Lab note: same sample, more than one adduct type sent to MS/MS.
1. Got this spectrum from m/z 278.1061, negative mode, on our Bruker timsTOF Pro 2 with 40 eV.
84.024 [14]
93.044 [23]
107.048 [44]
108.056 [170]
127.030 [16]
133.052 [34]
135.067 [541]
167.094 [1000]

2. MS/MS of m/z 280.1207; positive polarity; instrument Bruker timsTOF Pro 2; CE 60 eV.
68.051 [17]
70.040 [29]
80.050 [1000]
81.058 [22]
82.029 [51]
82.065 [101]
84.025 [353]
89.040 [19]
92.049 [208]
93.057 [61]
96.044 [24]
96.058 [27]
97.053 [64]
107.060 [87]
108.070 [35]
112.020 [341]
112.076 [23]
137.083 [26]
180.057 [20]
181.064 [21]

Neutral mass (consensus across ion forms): 279.1134 from 278.1061 as [M-H]-; 279.1134 from 280.1207 as [M+H]+
Question: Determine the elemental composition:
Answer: C12H14FN5O2
Question: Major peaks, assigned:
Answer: from the [M+H]+ precursor, 112.020 C5H3FNO+, 107.060 C6H7N2+, 92.049 C6H6N+, 84.025 C4H3FN+, 82.065 C5H8N+
Question: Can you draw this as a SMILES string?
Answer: Fc1c[nH]c(C(=O)N2CC(OC)C(c3c[nH]nn3)C2)c1
